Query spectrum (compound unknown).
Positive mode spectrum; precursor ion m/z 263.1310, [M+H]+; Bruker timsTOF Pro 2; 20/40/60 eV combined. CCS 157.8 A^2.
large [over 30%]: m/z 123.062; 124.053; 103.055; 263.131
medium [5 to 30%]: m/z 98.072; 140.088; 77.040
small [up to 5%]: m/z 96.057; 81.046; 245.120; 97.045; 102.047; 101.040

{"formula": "C13H15FN4O", "groups": "urea; benzene ring; pyrazole; aryl fluoride", "smiles": "Cc1cc(NC(=O)NCCc2ccc(F)cc2)[nH]n1"}
